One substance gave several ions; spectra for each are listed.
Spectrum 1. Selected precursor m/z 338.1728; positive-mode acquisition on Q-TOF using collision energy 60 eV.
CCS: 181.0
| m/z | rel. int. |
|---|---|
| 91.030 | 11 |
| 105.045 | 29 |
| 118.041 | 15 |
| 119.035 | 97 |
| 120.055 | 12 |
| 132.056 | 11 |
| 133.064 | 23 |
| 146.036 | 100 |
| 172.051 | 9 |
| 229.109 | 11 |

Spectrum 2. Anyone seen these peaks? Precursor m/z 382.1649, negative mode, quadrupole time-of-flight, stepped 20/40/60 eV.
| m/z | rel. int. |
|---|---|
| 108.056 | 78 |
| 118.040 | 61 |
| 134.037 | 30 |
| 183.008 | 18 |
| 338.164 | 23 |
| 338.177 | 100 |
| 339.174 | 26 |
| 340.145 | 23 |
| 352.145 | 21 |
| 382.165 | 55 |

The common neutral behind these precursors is 337.1655 from 338.1728 as [M+H]+; 337.1667 from 382.1649 as [M+HCOO]-.
FORMULA	C17H19N7O
FRAGMENTS	from the [M+HCOO]- precursor, 338.177 C17H20N7O-, 118.040 C6H4N3-, 108.056 C5H6N3-
SMILES	O=C(c1ccc2nncn2c1)N1CCCC1Cn1cc(C2CC2)nn1
